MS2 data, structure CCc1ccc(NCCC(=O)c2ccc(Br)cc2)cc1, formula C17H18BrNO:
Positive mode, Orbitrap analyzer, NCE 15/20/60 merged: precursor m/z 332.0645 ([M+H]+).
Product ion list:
strong (>30%): 134.0959 [C9H12N+]
medium (5-30%): 119.0725 [C8H9N+] 106.0647 [C7H8N+]
weak (<5%): 79.0538 [C6H7+]
